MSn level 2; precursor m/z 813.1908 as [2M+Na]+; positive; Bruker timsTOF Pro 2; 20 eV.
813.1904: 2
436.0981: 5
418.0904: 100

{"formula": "C17H13F4N5O2"}
